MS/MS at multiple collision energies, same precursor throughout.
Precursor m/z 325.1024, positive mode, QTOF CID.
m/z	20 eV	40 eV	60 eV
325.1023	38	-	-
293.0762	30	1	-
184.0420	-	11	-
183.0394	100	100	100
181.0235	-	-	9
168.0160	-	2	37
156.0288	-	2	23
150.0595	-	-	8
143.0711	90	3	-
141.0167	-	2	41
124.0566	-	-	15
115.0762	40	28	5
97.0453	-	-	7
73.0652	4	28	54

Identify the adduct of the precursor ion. [M+H]+
Which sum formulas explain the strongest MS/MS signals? 293.0762 C14H14FN2O2S+, 183.0394 C8H8FN2S+, 168.0160 C7H5FN2S+, 143.0711 C7H11O3+, 115.0762 C6H11O2+, 73.0652 C4H9O+
Give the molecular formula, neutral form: C15H17FN2O3S
Structure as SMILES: COC(=O)CC(C)CC(=O)Nc1nc2c(C)c(F)ccc2s1
